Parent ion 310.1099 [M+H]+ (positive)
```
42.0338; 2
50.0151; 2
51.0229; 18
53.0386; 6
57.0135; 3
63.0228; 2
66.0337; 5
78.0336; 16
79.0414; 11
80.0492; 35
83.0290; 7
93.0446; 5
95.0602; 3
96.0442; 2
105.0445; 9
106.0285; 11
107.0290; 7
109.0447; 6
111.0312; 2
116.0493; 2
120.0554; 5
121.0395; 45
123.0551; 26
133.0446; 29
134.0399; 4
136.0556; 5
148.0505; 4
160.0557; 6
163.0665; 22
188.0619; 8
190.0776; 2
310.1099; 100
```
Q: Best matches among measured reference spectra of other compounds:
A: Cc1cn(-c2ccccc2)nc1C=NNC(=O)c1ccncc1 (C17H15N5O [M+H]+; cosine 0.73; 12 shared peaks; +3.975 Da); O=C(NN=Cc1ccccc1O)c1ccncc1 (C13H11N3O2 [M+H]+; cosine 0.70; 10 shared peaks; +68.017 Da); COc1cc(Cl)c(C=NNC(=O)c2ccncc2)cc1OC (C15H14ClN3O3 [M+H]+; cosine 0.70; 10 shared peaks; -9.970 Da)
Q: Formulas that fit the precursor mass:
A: C16H12FN5O (+0.1 ppm), C10H19F4NO3S (+1.4 ppm), C15H16FNO5 (+4.4 ppm); 21 CHNOPSFCl formulas within 5 ppm
Q: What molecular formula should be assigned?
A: C16H12FN5O
Q: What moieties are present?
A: amide, benzene ring, pyridine, pyrazole, aryl fluoride
Q: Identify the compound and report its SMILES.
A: O=C(NN=Cc1cn[nH]c1-c1ccc(F)cc1)c1ccncc1
Q: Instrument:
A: Orbitrap ID-X, MSn scans merged into one pseudo-MS2
Q: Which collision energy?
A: stepped or merged NCE 20/40/45/60
